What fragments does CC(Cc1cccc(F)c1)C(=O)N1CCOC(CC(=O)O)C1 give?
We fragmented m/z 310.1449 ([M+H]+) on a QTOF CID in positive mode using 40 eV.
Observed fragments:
86.0604[79] C4H8NO+; 109.0453[1000] C7H6F+; 128.0711[61] C6H10NO2+; 137.0765[45] C9H10F+; 146.0815[30] C6H12NO3+
CCS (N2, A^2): 165.9
